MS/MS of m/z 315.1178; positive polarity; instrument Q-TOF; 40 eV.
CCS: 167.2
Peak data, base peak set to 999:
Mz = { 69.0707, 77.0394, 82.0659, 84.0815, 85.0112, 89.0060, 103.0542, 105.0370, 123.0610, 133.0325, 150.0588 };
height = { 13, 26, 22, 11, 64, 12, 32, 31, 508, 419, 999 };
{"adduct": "[M+H]+", "formula": "C14H19FN2O3S", "smiles": "Cc1ccc(CNC(=O)NCC2CCCS2(=O)=O)cc1F"}
